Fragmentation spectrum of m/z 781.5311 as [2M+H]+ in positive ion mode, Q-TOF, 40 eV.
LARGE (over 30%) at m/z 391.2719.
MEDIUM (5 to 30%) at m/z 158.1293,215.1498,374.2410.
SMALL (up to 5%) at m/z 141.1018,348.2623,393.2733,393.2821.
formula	C21H34N4O3
precursor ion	C42H69N8O6+
fragments	391.2719 C21H35N4O3+; 215.1498 C9H19N4O2+; 158.1293 C7H16N3O+
smiles	NC(=O)N1CCCC(CNC(=O)CNC(=O)CC23CC4CC(CC(C4)C2)C3)C1
